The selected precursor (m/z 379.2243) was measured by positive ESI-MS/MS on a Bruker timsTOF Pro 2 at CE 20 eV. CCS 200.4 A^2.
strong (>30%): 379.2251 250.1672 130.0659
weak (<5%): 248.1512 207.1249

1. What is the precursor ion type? [M+H]+
2. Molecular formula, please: C21H26N6O
3. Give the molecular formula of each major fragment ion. 250.1672 C12H20N5O+, 130.0659 C9H8N+
4. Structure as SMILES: c1cc(CN2CCN(c3cc(N4CCOCC4)ncn3)CC2)c2cc[nH]c2c1
